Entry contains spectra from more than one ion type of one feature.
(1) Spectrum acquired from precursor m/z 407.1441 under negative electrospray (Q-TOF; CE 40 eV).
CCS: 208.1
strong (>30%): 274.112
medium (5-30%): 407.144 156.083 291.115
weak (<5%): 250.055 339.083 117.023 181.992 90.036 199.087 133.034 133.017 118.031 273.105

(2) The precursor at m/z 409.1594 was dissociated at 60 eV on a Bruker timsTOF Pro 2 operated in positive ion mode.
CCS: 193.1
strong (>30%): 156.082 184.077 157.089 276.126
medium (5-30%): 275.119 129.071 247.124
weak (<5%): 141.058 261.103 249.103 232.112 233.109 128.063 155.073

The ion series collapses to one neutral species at 408.1514 from 407.1441 as [M-H]-; 408.1521 from 409.1594 as [M+H]+.
Q: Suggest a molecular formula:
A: C23H24N2O3S
Q: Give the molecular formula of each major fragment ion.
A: from the [M+H]+ precursor, 276.126 C18H16N2O+, 275.119 C18H15N2O+, 184.077 C12H10NO+, 157.089 C11H11N+, 156.082 C11H10N+
Q: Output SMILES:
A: c1c(NC(=O)c2cc3ccc(C)cc3nc2C)cccc1S(=O)(=O)C1CCCC1
Q: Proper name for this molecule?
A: N-[3-(cyclopentanesulfonyl)phenyl]-2,7-dimethylquinoline-3-carboxamide
